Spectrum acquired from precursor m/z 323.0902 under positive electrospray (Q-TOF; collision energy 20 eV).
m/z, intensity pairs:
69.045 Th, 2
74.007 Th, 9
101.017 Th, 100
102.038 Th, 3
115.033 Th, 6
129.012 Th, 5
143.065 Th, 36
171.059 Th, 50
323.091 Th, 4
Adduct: [M+H]+
Precursor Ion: C10H14F3N6OS+
Fragments: 171.059 C7H11N2OS+; 129.012 C4H5N2OS+; 101.017 C3H5N2S+
Formula: C10H13F3N6OS
Name: 5-({1-[3-(propan-2-yl)-1,2,4-oxadiazol-5-yl]ethyl}sulfanyl)-1-(2,2,2-trifluoroethyl)-1H-1,2,3,4-tetrazole
Smiles: CC(C)c1noc(C(C)Sc2nnnn2CC(F)(F)F)n1
